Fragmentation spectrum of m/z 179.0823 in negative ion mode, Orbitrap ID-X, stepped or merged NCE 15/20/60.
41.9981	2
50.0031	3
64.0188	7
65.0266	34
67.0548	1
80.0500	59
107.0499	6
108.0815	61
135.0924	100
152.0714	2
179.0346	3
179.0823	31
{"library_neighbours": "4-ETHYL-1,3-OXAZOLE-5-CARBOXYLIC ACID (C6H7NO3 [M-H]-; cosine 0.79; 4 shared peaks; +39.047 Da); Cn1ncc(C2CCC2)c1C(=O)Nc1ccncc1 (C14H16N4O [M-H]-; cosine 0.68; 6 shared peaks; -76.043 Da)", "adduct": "[M-H]-", "neutral_mass": "180.0899", "candidate_formulas": "C9H12N2O2 (-1.7 ppm), C4H13ClN6 (+3.1 ppm)", "formula": "C9H12N2O2", "fragments": "135.0924 C8H11N2-; 65.0266 C4H3N-; 64.0188 C4H2N-", "rdbe": "5", "smiles": "Cn1ncc(C2CCC2)c1C(=O)O", "name": "4-cyclobutyl-1-methyl-1H-pyrazole-5-carboxylic acid"}
